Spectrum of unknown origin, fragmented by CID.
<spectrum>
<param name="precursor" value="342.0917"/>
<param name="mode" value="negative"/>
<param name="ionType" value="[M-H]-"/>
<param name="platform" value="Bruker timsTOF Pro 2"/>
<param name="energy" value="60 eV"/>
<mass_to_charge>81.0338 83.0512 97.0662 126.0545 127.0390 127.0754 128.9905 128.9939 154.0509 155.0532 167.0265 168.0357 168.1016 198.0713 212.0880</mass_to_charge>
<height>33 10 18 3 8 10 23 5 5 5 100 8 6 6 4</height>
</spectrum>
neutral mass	343.0987
precursor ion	C16H18ClFNO4-
fragments	212.0880 C14H11FN-; 168.1016 C9H14NO2-; 154.0509 C7H8NO3-; 128.9905 C6H3ClF-; 127.0390 C6H7O3-; 97.0662 C6H9O-; 83.0512 C5H7O-; 81.0338 C5H5O-
formula	C16H19ClFNO4
groups	carboxylic acid, amide, benzene ring, aryl fluoride, aryl chloride
smiles	CC1CC(C(=O)NC(C)(C)c2cccc(Cl)c2F)OC1C(=O)O
